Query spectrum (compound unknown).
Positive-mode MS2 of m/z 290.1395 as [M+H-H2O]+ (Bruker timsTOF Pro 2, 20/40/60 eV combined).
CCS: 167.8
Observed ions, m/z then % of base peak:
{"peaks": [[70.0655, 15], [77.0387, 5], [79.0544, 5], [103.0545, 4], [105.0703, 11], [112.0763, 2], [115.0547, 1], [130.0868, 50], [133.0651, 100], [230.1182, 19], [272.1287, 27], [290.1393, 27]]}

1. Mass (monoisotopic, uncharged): 307.1420
2. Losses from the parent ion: H2O (water) to 272.1287
3. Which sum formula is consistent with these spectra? C16H21NO5
4. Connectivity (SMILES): COc1ccccc1OCCC(=O)N1CCCC(C(=O)O)C1
